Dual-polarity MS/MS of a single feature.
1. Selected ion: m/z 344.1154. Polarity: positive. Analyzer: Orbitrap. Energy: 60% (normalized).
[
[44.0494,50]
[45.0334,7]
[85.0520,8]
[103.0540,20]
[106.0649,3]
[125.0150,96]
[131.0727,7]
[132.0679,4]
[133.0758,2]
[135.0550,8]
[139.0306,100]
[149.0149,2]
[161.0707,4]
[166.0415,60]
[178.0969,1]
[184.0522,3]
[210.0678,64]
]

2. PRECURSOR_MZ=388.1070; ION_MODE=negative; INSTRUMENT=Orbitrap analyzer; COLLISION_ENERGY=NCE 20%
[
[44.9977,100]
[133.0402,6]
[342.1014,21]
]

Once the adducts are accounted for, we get 343.1081 from 344.1154 as [M+H]+; 343.1088 from 388.1070 as [M+HCOO]-.
Q: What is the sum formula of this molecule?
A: C18H18ClN3O2
Q: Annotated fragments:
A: from the [M+H]+ precursor, 210.0678 C11H13ClNO+, 166.0415 C9H9ClN+, 139.0306 C8H8Cl+, 125.0150 C7H6Cl+, 44.0494 C2H6N+
Q: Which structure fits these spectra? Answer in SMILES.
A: c1cc(-c2cnn(CCNC(=O)CCc3cccc(Cl)c3)c2)co1
